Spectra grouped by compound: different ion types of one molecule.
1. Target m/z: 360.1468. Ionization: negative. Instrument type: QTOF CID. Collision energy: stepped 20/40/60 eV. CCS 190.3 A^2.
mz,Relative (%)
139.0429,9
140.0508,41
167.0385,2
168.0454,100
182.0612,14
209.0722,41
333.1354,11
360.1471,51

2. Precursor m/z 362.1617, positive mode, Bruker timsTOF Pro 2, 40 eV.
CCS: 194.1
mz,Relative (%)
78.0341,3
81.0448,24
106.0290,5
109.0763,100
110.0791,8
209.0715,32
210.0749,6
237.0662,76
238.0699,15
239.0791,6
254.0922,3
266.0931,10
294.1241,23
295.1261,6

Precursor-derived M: 361.1541 from 360.1468 as [M-H]-, 361.1544 from 362.1617 as [M+H]+.
Q: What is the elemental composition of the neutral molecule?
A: C20H19N5O2
Q: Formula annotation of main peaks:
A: from the [M+H]+ precursor, 294.1241 C17H16N3O2+, 237.0662 C14H9N2O2+, 209.0715 C13H9N2O+, 109.0763 C6H9N2+, 81.0448 C4H5N2+
Q: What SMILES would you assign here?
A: Cc1noc2nc(-c3ccccc3)cc(C(=O)NCCCn3cccn3)c12
